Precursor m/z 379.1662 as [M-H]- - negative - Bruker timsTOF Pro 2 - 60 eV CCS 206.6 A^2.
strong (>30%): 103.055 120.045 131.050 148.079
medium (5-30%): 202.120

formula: C22H24N2O4
smiles: O=C(CCc1ccc(C(=O)O)cc1)NC1CCN(C(=O)c2ccccc2)CC1
